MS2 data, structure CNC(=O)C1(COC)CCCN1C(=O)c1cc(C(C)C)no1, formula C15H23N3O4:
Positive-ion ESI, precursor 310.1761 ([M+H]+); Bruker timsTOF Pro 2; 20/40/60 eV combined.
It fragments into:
strong (>30%): 251.1400 [C13H19N2O3+]
medium (5-30%): 68.0132 [C3H2NO+] 82.0653 [C5H8N+] 98.0604 [C5H8NO+] 110.0606 [C6H8NO+] 113.0841 [C6H11NO+] 114.0919 [C6H12NO+] 138.0556 [C7H8NO2+] 168.0663 [C8H10NO3+] 278.1509 [C14H20N3O3+] 279.1462
weak (<5%): 84.0814 [C5H10N+] 100.0760 [C5H10NO+] 123.0921 [C7H11N2+] 177.0669 [C9H9N2O2+] 181.0982 [C9H13N2O2+] 194.0689 209.0925 [C10H13N2O3+] 237.1240 [C12H17N2O3+]
